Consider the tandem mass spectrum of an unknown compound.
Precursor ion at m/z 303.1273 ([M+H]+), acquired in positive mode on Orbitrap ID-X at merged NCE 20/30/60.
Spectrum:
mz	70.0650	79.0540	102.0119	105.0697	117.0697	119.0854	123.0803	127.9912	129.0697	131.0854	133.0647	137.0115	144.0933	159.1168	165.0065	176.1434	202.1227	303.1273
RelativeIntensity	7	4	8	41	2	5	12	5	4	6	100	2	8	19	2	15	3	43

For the [M+H]+ case the neutral comes to 303.1273 - 1.0073 = 302.1200 Da.
Mass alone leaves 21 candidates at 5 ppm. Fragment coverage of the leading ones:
C15H18N4OS -0.4 ppm, 98%
C14H20ClFN2O2 +1.0 ppm, 93%
C12H16F2N4O3 +3.2 ppm, 93%
C12H19FN4O2S -4.1 ppm, 98%
C17H19ClN2O +4.7 ppm, 93%
Candidate C15H18N4OS preferred (-0.4 ppm, RDBE 9); candidates such as C12H19FN4O2S achieve the same coverage only with more heteroatom kinds.
Candidate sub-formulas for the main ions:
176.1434 C12H18N+, loss of C3HN3OS
159.1168 C12H15+, loss of C3H4N4OS
144.0933 C11H12+, loss of C4H7N4OS
105.0697 C8H9+, loss of C7H10N4OS
102.0119 C2H4N3S+, loss of C13H15NO
Substructure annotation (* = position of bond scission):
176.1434 *N1CCCC1c1cc(C)ccc1C
159.1168 *CCCC(*)c1cc(C)ccc1C
144.0933 *CCC(*)c1cc(C)ccc1C
105.0697 *c1cc(C)ccc1C
Hit: 2-(2,5-dimethylphenyl)-N-(1,2,3-thiadiazol-5-yl)pyrrolidine-1-carboxamide, C15H18N4OS, C1(c2cc(C)ccc2C)CCCN1C(=O)Nc1cnns1
